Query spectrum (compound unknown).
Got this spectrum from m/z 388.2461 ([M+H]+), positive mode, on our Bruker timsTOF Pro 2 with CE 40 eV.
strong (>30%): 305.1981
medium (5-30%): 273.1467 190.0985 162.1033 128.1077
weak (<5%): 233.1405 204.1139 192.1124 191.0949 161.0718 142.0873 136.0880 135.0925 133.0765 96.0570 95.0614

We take [M+H]+, so the intact neutral weighs 388.2461 - 1.0073 = 387.2388 Da.
How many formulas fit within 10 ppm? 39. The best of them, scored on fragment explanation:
C19H29N7O2 +1.4 ppm, 100%
C16H30FN7O3 -1.5 ppm, 100%
C17H34N5O3P -2.8 ppm, 96%
C23H33NO4 -5.5 ppm, 93%
C19H34FN3O2S +8.4 ppm, 95%
Equal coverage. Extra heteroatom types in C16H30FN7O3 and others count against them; C19H29N7O2 stands (+1.4 ppm, RDBE 9).
Sub-formulas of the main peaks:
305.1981 C16H25N4O2+, loss of C3H5N3
273.1467 C13H17N6O+, loss of C6H13NO
204.1139 C11H14N3O+, loss of C8H16N4O
190.0985 C10H12N3O+, loss of C9H18N4O
162.1033 C9H12N3+, loss of C10H18N4O2
128.1077 C7H14NO+, loss of C12H16N6O
95.0614 C5H7N2+, loss of C14H23N5O2
Fragment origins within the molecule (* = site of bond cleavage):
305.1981 *CN1CC(C(=O)N2CCOCC2(C)C)C(c2cnn(C)c2)C1
273.1467 *C(=O)C1CN(Cc2ncnn2C)CC1c1cnn(C)c1
190.0985 *CN1CC(C(*)=O)C(c2cnn(C)c2)C1
162.1033 *CN1CC(*)C(c2cnn(C)c2)C1
All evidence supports C19H29N7O2 with the connectivity Cn1cc(C2CN(Cc3ncnn3C)CC2C(=O)N2CCOCC2(C)C)cn1.
